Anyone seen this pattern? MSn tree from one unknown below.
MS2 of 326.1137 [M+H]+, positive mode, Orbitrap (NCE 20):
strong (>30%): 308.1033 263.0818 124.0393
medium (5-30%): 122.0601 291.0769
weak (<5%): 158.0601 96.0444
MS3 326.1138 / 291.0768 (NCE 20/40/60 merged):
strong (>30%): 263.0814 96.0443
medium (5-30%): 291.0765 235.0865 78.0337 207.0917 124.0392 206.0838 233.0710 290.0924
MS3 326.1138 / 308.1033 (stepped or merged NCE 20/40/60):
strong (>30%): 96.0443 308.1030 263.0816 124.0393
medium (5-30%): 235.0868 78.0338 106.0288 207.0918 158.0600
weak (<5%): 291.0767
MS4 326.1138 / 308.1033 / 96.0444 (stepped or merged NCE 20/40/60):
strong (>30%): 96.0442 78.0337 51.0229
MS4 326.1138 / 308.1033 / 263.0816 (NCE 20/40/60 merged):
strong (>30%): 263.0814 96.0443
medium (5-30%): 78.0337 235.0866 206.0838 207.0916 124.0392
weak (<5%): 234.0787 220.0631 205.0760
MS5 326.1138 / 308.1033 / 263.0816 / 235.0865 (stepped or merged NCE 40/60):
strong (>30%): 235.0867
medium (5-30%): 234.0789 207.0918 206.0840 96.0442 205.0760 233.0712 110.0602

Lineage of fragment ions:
C17H16N3O4+, minus H5NO gives C17H11N2O3+
C17H16N3O4+, minus H2O gives C17H14N3O3+, minus CH3NO gives C16H11N2O2+, minus CO gives C15H11N2O+
Suggest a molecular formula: C17H15N3O4
Report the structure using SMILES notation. OC1(CC(=O)c2ccccn2)C(=O)N(CC(N)=O)c2ccccc21
Identified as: 2-{3-hydroxy-2-oxo-3-[2-oxo-2-(pyridin-2-yl)ethyl]-2,3-dihydro-1H-indol-1-yl}acetamide
